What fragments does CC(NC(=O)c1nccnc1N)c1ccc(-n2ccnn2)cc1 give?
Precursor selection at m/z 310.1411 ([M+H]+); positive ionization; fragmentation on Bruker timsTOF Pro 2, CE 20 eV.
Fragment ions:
# m/z	Relative
104.0628	99
117.0707	31
144.0814	1000
172.0876	420
310.1418	380
CCS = 184.3
